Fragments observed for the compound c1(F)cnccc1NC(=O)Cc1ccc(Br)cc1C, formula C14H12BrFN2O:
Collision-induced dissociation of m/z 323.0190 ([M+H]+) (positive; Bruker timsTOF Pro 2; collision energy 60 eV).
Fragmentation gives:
[78.047,0.03]
[86.041,0.03]
[93.045,0.03] [C5H5N2+]
[96.025,0.09] [C5H3FN+]
[103.055,0.04] [C8H7+]
[104.063,0.08] [C8H8+]
[113.052,1.00] [C5H6FN2+]
[182.981,0.16]
Collision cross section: 167.9
